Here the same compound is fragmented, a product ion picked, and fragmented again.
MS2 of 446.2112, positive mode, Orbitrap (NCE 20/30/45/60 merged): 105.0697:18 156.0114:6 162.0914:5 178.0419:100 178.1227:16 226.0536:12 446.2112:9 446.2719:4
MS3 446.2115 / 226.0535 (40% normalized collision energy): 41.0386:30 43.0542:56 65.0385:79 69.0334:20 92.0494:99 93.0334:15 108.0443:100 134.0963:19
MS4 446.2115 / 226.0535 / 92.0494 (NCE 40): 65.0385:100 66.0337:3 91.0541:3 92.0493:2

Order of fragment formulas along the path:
C23H32N3O4S+, minus C13H20N2O gives C10H12NO3S+, minus C4H6O3S gives C6H6N+
1. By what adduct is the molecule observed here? [M+H]+
2. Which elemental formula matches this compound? C23H31N3O4S
3. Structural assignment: CC(C)C(=O)Nc1ccc(S(=O)(=O)NCCCN2CCOC(c3ccccc3)C2)cc1
